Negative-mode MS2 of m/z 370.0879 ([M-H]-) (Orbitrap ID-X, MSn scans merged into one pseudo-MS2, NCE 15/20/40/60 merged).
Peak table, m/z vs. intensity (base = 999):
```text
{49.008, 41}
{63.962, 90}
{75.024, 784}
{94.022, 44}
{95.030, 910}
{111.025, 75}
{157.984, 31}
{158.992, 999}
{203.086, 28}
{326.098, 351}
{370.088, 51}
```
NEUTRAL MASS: 371.0951
PRECURSOR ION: C15H17FN3O5S-
FORMULA: C15H18FN3O5S
GROUPS: carboxylic acid, methoxy, sulfonamide, benzene ring, pyrazole, aryl fluoride
SMILES: COCCn1nc(C)c(NS(=O)(=O)c2ccc(C(=O)O)c(F)c2)c1C
